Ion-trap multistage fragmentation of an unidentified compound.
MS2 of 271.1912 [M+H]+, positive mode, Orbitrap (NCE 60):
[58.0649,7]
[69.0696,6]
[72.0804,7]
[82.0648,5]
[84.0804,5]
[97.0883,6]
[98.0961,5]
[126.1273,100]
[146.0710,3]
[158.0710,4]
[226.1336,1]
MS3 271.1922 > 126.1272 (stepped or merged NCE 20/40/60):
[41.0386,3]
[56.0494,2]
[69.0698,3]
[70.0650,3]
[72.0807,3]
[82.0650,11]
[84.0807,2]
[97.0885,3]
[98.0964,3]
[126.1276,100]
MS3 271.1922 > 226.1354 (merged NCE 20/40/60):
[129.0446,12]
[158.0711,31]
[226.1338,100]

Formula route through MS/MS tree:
C16H23N4+ -(C8H7N3)-> C8H16N+
C16H23N4+ -(C2H7N)-> C14H16N3+
Which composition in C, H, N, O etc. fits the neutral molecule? C16H22N4. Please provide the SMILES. C1CN(CC)CCC1CNc1ncnc2ccccc12.
